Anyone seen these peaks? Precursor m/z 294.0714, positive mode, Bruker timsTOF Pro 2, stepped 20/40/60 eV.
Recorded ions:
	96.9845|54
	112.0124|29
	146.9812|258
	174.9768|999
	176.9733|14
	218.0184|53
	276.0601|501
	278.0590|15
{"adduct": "[M+H]+", "neutral_mass": "293.0630", "precursor_ion": "C12H15ClF2NO3+", "fragments": "276.0601 C12H13ClF2NO2+; 218.0184 C9H7ClF2NO+; 174.9768 C7H2ClF2O+; 146.9812 C6H2ClF2+", "formula": "C12H14ClF2NO3", "rdbe": "5", "groups": "amide; alcohol; benzene ring; aryl fluoride; aryl chloride", "name": "4-chloro-2,5-difluoro-N-[3-hydroxy-2-(hydroxymethyl)propyl]-N-methylbenzamide", "smiles": "CN(CC(CO)CO)C(=O)c1cc(F)c(Cl)cc1F"}
